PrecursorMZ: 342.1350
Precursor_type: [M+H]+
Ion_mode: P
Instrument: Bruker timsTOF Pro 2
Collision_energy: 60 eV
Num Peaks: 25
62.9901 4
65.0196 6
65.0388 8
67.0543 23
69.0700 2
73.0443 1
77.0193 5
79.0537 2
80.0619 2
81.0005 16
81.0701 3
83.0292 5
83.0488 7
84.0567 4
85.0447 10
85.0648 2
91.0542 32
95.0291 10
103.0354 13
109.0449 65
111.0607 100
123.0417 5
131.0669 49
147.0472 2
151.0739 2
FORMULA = C14H22F3NO3S
SMILES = CS(=O)(=O)CC1(CC(=O)NC2CCCCC2C(F)(F)F)CC1
